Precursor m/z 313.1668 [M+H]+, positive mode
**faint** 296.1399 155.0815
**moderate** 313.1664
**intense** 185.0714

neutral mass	312.1586
candidate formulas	C9H22ClFN8O (+2.0 ppm), C17H20N4O2 (+2.9 ppm), C10H17FN10O (+7.8 ppm); 31 CHNOPSFCl formulas within 10 ppm
formula	C17H20N4O2
precursor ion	C17H21N4O2+
fragments	296.1399 C17H18N3O2+, 185.0714 C11H9N2O+
groups	amide, benzene ring, piperidine, pyrazole
smiles	Cn1ncc(C(=O)N2CCCC(C(N)=O)C2)c1-c1ccccc1
instrument	Bruker timsTOF Pro 2
collision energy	20 eV
ccs	171.7
